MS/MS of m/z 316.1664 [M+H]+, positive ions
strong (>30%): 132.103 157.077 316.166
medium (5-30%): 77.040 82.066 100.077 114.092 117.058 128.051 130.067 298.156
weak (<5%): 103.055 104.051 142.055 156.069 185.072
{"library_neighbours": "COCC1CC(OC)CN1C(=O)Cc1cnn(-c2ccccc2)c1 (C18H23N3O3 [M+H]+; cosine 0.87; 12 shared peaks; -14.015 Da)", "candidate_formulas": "C9H23ClFN7O2 (+1.7 ppm), C17H21N3O3 (+2.6 ppm), C11H23F2N3O5 (-4.6 ppm), C12H22ClN7O (+5.4 ppm), C10H26FN5OS2 (+9.0 ppm); 33 CHNOPSFCl formulas within 10 ppm", "formula": "C17H21N3O3", "diagnostic_ions": "77.040 = phenyl", "smiles": "COC1CC(CO)N(C(=O)Cc2cnn(-c3ccccc3)c2)C1", "instrument": "Bruker timsTOF Pro 2", "collision_energy": "stepped 20/40/60 eV", "ccs": "179.6"}
